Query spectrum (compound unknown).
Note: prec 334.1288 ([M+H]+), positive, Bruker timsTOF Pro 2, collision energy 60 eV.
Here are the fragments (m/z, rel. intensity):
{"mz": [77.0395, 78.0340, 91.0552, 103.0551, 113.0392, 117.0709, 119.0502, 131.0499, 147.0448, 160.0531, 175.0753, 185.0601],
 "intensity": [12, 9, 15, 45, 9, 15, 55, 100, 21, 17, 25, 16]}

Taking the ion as [M+H]+, the neutral mass is 334.1288 - 1.0073 = 333.1215 Da.
10 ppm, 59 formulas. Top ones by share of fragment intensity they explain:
C13H16ClN9 -0.6 ppm, 100%
C13H15F4N5O +0.8 ppm, 100%
C17H19NO6 +0.9 ppm, 100%
C18H15N5O2 -3.2 ppm, 100%
C15H16FN5O3 -6.6 ppm, 100%
Candidates C17H19NO6 and C13H16ClN9 share identical fragment coverage; final call C17H19NO6 (+0.9 ppm, RDBE 9).
Major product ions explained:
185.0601 C12H9O2+, loss of C5H11NO4
175.0753 C11H11O2+, loss of C6H9NO4
160.0531 C10H8O2+, loss of C7H12NO4
147.0448 C9H7O2+, loss of C8H13NO4
131.0499 C9H7O+, loss of C8H13NO5
119.0502 C8H7O+, loss of C9H13NO5
117.0709 C9H9+, loss of C8H11NO6
103.0551 C8H7+, loss of C9H13NO6
91.0552 C7H7+, loss of C10H13NO6; benzyl/tropylium
Annotation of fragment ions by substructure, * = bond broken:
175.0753 *C1CC1c1ccc2c(c1)OCCO2
160.0531 *CC(*)c1ccc2c(c1)OCCO2
147.0448 *C(*)c1ccc2c(c1)OCCO2
What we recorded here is 4-[2-(2,3-dihydro-1,4-benzodioxin-6-yl)cyclopropanecarbonyl]morpholine-2-carboxylic acid, with formula C17H19NO6 and SMILES O=C(O)C1CN(C(=O)C2CC2c2ccc3c(c2)OCCO3)CCO1.
